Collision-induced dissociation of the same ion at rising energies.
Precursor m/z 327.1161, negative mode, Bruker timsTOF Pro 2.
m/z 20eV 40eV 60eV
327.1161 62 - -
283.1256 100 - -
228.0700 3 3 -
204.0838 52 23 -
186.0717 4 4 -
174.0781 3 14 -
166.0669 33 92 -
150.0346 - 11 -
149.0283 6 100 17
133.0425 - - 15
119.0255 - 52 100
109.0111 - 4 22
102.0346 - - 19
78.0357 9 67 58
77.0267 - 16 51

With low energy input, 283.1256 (C17H16FN2O-) is the prominent product ion; with high energy input, 119.0255 (C6H3N2O-) is.
Q: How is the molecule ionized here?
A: [M-H]-
Q: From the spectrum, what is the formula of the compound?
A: C18H17FN2O3
Q: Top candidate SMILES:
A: N(Cc1ccc(F)cc1)(CC1CC1)C(=O)c1ccnc(C(=O)O)c1
